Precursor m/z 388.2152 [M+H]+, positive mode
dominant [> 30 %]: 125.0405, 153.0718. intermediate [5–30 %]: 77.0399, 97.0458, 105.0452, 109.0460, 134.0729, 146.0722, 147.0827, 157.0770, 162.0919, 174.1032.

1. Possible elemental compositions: C14H34ClN5O3S (+2.2 ppm), C20H26FN5O2 (+2.2 ppm), C20H34FNOS2 (+3.5 ppm), C15H27ClFN9 (+4.5 ppm), C16H35Cl2N3O3 (+6.1 ppm); 56 CHNOPSFCl formulas within 10 ppm
2. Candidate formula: C20H26FN5O2
3. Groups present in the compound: amide, secondary amine, benzene ring, pyrrolidine, pyrimidine, aryl fluoride
4. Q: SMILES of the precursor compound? CCOc1cc(F)cc(CNC2CCN(c3nc(C(N)=O)nc(C)c3C)C2)c1
5. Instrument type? Bruker timsTOF Pro 2
6. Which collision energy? 60 eV
7. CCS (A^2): 196.1
